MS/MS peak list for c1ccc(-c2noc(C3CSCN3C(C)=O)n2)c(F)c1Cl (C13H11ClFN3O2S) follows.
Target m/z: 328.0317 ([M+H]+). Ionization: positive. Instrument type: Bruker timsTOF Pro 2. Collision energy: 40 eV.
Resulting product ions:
{88.022, 100} [C3H6NS+] {128.991, 2} [C6H3ClF+] {136.044, 3} {144.002, 3} {156.002, 2} {171.013, 63} [C7H5ClFN2+] {199.008, 12} [C8H5ClFN2O+]
Ion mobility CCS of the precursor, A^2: 167.5
